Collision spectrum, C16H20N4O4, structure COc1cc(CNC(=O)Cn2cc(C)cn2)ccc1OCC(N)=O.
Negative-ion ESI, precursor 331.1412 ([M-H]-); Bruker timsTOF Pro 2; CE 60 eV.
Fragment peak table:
{"peak_mz": [81.0460, 105.0216, 107.0377, 109.0282, 121.0285, 132.0444, 133.0165, 134.0243, 134.0463, 135.0317, 136.0407, 147.0304, 148.0388, 150.0546, 162.0200, 175.0279, 175.0359], "I": [9.4, 20.7, 5.3, 2.5, 3.5, 3.8, 100.0, 11.5, 3.4, 24.4, 6.6, 5.8, 21.8, 2.2, 3.2, 17.0, 2.5]}
Collision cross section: 185.2
